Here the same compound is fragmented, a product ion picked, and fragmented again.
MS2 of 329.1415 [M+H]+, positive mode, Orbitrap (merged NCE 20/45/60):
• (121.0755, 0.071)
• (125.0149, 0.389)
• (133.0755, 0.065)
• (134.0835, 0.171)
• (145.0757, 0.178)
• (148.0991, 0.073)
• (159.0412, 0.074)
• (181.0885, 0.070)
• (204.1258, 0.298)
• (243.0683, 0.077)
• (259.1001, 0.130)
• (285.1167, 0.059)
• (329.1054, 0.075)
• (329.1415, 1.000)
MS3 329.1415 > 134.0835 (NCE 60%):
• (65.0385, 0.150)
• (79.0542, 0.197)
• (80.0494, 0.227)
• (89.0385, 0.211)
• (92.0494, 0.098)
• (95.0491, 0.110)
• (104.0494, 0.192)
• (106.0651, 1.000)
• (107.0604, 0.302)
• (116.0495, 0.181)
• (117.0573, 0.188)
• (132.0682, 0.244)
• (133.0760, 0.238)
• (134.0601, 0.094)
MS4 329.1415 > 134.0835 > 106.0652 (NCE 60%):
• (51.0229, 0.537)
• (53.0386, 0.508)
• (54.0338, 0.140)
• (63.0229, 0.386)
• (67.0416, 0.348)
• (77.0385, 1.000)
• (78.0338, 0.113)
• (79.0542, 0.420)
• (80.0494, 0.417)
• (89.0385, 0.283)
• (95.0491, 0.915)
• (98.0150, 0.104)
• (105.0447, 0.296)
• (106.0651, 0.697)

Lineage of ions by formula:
C19H22ClN2O+ -(C11H12ClO)-> C8H10N2+ -(CH2N)-> C7H8N+
Q: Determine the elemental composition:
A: C19H21ClN2O
Q: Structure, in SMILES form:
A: CC1CCN(c2cc(N)cc(C(=O)c3ccc(Cl)cc3)c2)CC1
